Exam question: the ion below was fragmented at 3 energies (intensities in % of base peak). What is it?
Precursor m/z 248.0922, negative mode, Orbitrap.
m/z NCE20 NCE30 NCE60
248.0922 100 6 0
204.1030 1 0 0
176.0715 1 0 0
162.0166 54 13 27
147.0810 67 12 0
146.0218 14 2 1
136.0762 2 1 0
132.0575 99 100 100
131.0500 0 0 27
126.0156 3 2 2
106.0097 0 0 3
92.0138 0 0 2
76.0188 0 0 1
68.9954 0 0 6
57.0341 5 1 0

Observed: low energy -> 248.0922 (C13H14NO4-) base peak; high energy -> 132.0575 (C9H8O-) base peak.
1. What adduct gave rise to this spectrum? [M-H]-
2. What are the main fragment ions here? 147.0810 C10H11O-, 132.0575 C9H8O-, 131.0500 C9H7O-
3. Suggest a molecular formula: C13H15NO4
4. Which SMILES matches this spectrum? COc1ccc(C2C(C(=O)O)CC(=O)N2C)cc1
5. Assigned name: 2-(4-methoxyphenyl)-1-methyl-5-oxopyrrolidine-3-carboxylic acid
